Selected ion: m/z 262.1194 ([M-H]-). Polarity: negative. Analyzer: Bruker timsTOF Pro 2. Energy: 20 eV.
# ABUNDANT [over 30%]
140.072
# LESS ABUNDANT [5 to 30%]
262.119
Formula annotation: C13H17N3O3
Which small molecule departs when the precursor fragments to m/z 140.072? C6H6N2O
Molecular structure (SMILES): Cc1cnn(CC(=O)N2C3CCC2C(C(=O)O)C3)c1
